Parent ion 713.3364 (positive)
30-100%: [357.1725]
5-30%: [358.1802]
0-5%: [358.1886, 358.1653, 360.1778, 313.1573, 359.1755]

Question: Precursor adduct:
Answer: [2M+H]+
Question: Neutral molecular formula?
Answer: C19H21FN4O2
Question: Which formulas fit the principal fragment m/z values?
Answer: 357.1725 C19H22FN4O2+
Question: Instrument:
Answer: Bruker timsTOF Pro 2
Question: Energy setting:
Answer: 20 eV
Question: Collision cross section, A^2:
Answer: 253.2
